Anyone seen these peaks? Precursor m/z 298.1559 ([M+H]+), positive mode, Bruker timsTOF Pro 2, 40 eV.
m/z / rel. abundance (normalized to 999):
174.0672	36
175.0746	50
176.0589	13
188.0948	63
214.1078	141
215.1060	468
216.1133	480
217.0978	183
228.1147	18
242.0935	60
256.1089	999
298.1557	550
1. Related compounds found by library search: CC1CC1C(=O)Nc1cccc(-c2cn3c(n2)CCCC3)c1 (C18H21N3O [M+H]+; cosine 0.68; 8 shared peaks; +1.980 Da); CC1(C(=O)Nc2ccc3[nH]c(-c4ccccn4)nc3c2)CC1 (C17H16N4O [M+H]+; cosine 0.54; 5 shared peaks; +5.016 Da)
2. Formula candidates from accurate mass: C17H19N3O2 (+3.0 ppm), C9H23N5O4S (+5.2 ppm), C12H25FNO4P (-6.4 ppm); 22 CHNOPSFCl formulas within 10 ppm
3. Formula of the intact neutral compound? C17H19N3O2
4. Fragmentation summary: 256.1089 C14H14N3O2+, 242.0935 C13H12N3O2+, 216.1133 C12H14N3O+, 188.0948 C11H12N2O+, 174.0672 C9H8N3O+
5. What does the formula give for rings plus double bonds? 10
6. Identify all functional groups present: amide; benzene ring; pyrimidine
7. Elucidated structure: C=CCCC(=O)Nc1ccc2nc3n(c(=O)c2c1)CCCC3
